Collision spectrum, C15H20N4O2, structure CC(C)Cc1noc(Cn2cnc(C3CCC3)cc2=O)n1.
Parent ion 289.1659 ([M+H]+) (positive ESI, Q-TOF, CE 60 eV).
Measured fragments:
[96.0451, 100];
[68.0499, 21];
[77.0387, 15];
[107.0612, 13];
[123.0564, 11];
[135.0561, 11];
[80.0498, 10];
[79.0546, 9];
[78.0342, 8];
[108.0447, 7];
[82.0404, 4];
[124.0761, 4]
CCS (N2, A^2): 176.7
